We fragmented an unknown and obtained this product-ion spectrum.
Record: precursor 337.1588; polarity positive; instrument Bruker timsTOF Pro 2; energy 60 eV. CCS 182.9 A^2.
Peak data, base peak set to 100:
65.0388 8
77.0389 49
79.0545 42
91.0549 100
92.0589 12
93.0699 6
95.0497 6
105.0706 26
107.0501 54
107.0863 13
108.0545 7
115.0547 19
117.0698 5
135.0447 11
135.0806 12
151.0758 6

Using [M+H]+, the arithmetic 337.1588 - 1.0073 gives 336.1515 Da for M.
10 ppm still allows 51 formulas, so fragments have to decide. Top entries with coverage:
C17H24N2O3S +2.3 ppm, 98%
C22H21FO2 -3.1 ppm, 95%
C13H23F2N4O2P -3.4 ppm, 98%
C19H22F2O3 -6.5 ppm, 95%
C19H25ClO3 +6.8 ppm, 95%
Rather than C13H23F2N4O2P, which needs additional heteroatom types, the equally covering C17H24N2O3S is selected (+2.3 ppm, RDBE 7).
Key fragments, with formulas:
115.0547 C9H7+, loss of C8H18N2O3S
107.0863 C8H11+, loss of C9H14N2O3S
105.0706 C8H9+, loss of C9H16N2O3S
91.0549 C7H7+, loss of C10H18N2O3S; benzyl/tropylium
77.0389 C6H5+, loss of C11H20N2O3S; phenyl
Here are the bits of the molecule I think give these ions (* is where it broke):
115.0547 *c1ccc(*)c(C(C)C)c1
Structure: CCCOc1ccc(S(=O)(=O)n2nc(C)cc2C)cc1C(C)C (C17H24N2O3S).
